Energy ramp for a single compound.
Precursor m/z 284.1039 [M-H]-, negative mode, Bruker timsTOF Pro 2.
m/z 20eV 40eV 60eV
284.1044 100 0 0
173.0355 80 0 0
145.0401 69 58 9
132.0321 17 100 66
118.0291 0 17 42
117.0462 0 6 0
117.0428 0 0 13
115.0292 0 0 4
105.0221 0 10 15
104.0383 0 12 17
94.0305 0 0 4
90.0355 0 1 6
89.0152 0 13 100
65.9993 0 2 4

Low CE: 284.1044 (C15H14N3O3-) most intense. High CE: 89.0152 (C5HN2-) most intense.
Which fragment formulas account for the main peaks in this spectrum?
173.0355 C9H5N2O2-, 145.0401 C8H5N2O-, 132.0321 C7H4N2O-, 118.0291 C7H4NO-, 105.0221 C6H3NO-, 104.0383 C6H4N2-, 89.0152 C5HN2-
Predicted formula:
C15H15N3O3
Identify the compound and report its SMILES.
c1(=O)c(C#N)c(C)ccn1CC(=O)N(C)Cc1ccco1
